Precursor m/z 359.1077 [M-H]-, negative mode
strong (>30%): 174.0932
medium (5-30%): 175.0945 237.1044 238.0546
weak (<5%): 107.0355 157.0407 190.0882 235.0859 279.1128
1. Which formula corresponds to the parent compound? C18H20N2O4S
2. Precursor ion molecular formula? C18H19N2O4S-
3. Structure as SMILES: COc1ccccc1NS(=O)(=O)c1ccc2c(c1)CCCN2C(C)=O
4. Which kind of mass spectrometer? Bruker timsTOF Pro 2
5. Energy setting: 60 eV
6. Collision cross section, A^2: 185.9
